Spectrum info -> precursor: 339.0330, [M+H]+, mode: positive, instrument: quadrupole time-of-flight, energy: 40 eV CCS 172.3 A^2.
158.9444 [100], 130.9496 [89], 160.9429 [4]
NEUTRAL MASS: 338.0266
FORMULA: C14H15BrN2O3
FRAGMENTS: 158.9444 C5H4BrO+; 130.9496 C4H4Br+
RDBE: 8
SMILES: C1CN(Cc2ccc(Br)o2)CCN1C(=O)c1ccoc1
